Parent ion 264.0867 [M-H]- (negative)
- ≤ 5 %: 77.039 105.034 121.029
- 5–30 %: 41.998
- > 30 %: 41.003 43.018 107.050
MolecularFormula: C13H15NO5. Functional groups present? carboxylic acid, carbamate, benzene ring, morpholine. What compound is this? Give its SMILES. O=C(O)C1CN(C(=O)OCc2ccccc2)CCO1. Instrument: Orbitrap ID-X. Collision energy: NCE 60.
